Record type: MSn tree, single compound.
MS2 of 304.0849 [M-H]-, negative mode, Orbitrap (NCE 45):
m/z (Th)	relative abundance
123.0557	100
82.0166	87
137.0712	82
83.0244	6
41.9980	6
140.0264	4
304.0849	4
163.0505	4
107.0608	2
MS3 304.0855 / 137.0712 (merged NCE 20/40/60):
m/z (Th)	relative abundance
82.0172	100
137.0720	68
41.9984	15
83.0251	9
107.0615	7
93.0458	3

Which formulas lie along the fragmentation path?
C15H15ClN3O2-, minus C8H6ClNO gives C7H9N2O-
1. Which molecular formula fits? C15H16ClN3O2
2. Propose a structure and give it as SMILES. Cc1ccc(NC(=O)Cn2cnc(C)c(C)c2=O)cc1Cl
